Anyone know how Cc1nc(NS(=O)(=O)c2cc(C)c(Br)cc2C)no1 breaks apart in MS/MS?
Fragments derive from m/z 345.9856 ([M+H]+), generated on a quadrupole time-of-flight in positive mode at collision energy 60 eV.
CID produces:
mz,intensity
77.039,33
78.046,57
91.055,7
102.047,5
103.055,82
104.063,100
118.064,3
143.060,3
146.072,29
160.088,33
182.980,10
184.977,13
Collision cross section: 168.0
